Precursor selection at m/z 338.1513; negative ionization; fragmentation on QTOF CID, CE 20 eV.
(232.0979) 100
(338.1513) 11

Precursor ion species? [M-H]-
Which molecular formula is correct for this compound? C19H21N3O3
Compound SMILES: C1C(C(=O)Nc2cnccc2CO)CC(=O)N1CCc1ccccc1
